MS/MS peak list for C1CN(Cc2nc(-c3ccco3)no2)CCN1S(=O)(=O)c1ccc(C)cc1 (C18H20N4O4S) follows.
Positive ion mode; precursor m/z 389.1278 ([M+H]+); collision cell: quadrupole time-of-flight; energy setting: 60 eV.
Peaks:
m/z | int [%] | Annotation
---: | ---: | ---:
68.0499 | 14 | C4H6N+
69.0575 | 3 | C4H7N+
70.0657 | 12 | C4H8N+
82.0529 | 11 | C4H6N2+
83.0606 | 25 | C4H7N2+
91.0546 | 66 | C7H7+
96.0683 | 5 | C5H8N2+
97.0764 | 100 | C5H9N2+
105.0703 | 2 | 
139.0214 | 4 | C7H7OS+
155.0163 | 5 | C7H7O2S+
253.1012 | 12 | C12H17N2O2S+
Collision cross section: 194.3
